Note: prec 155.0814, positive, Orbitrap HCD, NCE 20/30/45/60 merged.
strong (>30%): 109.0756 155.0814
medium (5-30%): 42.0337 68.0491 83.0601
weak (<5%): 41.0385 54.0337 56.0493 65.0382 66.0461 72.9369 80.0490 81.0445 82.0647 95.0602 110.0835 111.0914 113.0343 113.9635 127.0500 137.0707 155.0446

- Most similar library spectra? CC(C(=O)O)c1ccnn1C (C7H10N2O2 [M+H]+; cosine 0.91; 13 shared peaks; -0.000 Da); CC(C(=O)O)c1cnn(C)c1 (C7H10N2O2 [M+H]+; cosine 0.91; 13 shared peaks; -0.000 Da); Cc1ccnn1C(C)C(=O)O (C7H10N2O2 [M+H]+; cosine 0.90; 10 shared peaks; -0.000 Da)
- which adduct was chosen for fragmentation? [M+H]+
- Top-ranked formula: C7H10N2O2
- Which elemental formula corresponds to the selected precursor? C7H11N2O2+
- Fragment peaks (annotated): 111.0914 C6H11N2+; 110.0835 C6H10N2+; 109.0756 C6H9N2+; 83.0601 C4H7N2+
- What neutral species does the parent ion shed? CO2 (carbon dioxide) to 111.0914; CH2O2 (formic acid (or H2O + CO)) to 109.0756
- Top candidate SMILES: Cc1cc(CC(=O)O)n(C)n1
